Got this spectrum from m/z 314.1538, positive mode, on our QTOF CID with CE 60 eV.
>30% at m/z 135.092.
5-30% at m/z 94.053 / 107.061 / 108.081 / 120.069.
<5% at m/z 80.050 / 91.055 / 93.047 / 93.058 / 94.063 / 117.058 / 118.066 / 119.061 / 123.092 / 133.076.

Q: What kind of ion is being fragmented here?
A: [M+H]+
Q: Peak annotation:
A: 135.092 C8H11N2+, 120.069 C7H8N2+, 118.066 C8H8N+, 107.061 C6H7N2+, 94.053 C5H6N2+
Q: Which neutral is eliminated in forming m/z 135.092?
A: C6H13NO3S
Q: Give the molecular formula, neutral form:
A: C14H23N3O3S
Q: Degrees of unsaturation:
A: 5
Q: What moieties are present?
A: sulfonamide; imidazole
Q: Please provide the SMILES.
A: O=S(=O)(CC1CCOCC1)NCc1cn2c(n1)CCCC2
